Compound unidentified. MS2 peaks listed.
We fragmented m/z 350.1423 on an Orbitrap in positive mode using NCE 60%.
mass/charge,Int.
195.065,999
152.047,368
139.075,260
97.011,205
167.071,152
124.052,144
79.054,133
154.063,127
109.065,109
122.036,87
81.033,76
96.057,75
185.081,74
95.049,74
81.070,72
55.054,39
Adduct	[M+H]+
Neutral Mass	349.1348
Precursor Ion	C18H24NO4S+
Fragments	195.065 C10H11O4+; 167.071 C9H11O3+; 152.047 C8H8O3+; 139.075 C8H11O2+; 124.052 C7H8O2+
Formula	C18H23NO4S
Rdbe	8
Groups	amide; methoxy; benzene ring; thiophene
Name	3,4,5-trimethoxy-N-[2-methyl-2-(thiophen-3-yl)propyl]benzamide
Smiles	COc1cc(C(=O)NCC(C)(C)c2ccsc2)cc(OC)c1OC
